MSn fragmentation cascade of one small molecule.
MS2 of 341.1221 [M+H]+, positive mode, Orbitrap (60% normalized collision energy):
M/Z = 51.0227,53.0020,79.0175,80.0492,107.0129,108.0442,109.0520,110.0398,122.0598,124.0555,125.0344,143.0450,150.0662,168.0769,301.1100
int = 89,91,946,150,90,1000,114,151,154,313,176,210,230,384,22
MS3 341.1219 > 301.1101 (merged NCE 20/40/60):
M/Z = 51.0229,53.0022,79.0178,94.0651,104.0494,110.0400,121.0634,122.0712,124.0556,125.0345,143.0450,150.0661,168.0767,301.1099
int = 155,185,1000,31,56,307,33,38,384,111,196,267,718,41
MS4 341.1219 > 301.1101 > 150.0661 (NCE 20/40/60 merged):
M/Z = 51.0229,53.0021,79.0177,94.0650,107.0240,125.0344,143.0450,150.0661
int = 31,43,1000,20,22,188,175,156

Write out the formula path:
C15H16F3N4O2+ -(F2H2)-> C15H14FN4O2+ -(C8H6FNO)-> C7H8N3O+
Which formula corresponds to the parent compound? C15H15F3N4O2
Annotated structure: O=C(CCc1ccc(=O)[nH]c1)N1CCn2nc(C(F)(F)F)cc2C1
